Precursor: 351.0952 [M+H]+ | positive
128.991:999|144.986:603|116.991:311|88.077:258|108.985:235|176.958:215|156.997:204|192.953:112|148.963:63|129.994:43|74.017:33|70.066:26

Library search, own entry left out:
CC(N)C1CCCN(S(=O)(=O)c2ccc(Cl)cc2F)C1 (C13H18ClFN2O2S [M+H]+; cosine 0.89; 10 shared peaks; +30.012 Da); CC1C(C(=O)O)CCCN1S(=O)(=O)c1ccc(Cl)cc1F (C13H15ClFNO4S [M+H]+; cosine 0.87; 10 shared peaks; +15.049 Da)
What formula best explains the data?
C14H20ClFN2O3S
Fragment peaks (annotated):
176.958 C6H3ClFOS+; 128.991 C6H3ClF+; 88.077 C4H10NO+
Identify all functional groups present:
tertiary amine, sulfonamide, benzene ring, morpholine, aryl fluoride, aryl chloride
Best-matching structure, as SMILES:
N1(C(C)(C)CNS(=O)(=O)c2ccc(Cl)cc2F)CCOCC1
Which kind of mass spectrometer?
Bruker timsTOF Pro 2
Collision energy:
60 eV
CCS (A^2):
174.5
